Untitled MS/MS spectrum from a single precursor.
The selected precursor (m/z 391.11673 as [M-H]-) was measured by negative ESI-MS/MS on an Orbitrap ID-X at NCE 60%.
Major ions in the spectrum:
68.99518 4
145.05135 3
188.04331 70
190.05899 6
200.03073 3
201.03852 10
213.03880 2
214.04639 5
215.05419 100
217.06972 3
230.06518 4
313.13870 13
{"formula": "C14H19F3N6O2S", "smiles": "Cc1c(NCC2CCCN2S(C)(=O)=O)nn2c(C(F)(F)F)nnc2c1C"}
